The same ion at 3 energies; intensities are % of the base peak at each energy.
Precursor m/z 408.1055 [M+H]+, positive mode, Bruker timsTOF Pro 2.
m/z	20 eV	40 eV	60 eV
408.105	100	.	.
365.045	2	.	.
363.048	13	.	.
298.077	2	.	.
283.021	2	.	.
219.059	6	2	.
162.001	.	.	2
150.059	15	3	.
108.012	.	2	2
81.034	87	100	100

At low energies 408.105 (C18H22N3O4S2+) dominates the spectrum; 81.034 (C5H5O+) does so at high energies.
1. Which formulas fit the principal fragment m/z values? 363.048 C16H15N2O4S2+; 150.059 C5H12NO2S+; 81.034 C5H5O+
2. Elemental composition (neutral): C18H21N3O4S2
3. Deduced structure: CN(C)S(=O)(=O)CCCSc1nc2ccccc2c(=O)n1Cc1ccco1
